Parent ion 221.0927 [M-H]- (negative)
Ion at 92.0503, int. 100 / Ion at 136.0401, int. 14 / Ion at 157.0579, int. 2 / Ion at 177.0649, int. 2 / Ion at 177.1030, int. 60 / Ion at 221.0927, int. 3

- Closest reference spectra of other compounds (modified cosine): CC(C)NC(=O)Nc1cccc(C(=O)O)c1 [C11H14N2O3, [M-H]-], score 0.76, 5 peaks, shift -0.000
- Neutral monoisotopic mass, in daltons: 222.1004
- Molecular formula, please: C11H14N2O3
- Ion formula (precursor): C11H13N2O3-
- Top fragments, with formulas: 177.1030 C10H13N2O-, 136.0401 C7H6NO2-, 92.0503 C6H6N-
- What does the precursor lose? CO2 (carbon dioxide) to 177.1030
- Rings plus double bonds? 6
- Top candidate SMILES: CC(C)NC(=O)Nc1ccc(C(=O)O)cc1
- Instrument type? Orbitrap ID-X
- CE: 30% (normalized)
